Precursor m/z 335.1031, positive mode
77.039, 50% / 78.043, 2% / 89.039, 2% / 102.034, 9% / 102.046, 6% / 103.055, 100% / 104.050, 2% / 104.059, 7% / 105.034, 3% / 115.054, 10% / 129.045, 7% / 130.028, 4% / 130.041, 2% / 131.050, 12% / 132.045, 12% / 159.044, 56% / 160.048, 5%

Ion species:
[M+H-H2O]+
Possible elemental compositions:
C19H16N2O5 (+1.3 ppm), C11H18ClF5N4O (-7.2 ppm), C15H12N8O3 (+9.0 ppm), C16H26ClFOS2 (-9.6 ppm); 107 CHNOPSFCl formulas within 10 ppm
Proposed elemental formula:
C19H16N2O5
Substructures:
ester, amide, benzene ring, furan
2D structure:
Cc1c(C(=O)OCC(=O)Nc2ccccc2C(N)=O)oc2ccccc12
Instrument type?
Bruker timsTOF Pro 2
Energy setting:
60 eV
Collision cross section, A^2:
181.7
